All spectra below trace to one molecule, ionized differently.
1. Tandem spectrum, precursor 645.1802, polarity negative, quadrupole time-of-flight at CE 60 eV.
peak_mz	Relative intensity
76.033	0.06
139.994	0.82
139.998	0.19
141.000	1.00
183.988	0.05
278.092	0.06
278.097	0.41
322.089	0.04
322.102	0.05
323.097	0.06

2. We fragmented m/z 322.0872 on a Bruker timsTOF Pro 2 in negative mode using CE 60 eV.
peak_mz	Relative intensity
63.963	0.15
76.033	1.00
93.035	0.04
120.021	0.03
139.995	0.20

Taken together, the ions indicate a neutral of 323.0937 from 645.1802 as [2M-H]-; 323.0945 from 322.0872 as [M-H]-.
Question: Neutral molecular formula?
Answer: C14H17N3O4S
Question: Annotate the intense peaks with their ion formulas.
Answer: from the [M-H]- precursor, 93.035 C6H5O-, 76.033 C6H4-, 63.963 O2S-
Question: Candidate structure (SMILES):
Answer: CCn1nc(C)c(NS(=O)(=O)c2ccc(C(=O)O)cc2)c1C
